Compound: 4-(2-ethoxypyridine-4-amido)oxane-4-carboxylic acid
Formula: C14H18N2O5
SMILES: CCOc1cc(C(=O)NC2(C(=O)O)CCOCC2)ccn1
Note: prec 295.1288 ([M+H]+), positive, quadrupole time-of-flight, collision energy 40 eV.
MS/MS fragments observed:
mz: [122.025, 139.051, 203.082, 191.082, 221.093, 94.029, 82.066, 175.087]
y: [100.0, 58.3, 42.2, 29.6, 27.7, 22.8, 21.3, 16.6]
CCS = 172.7
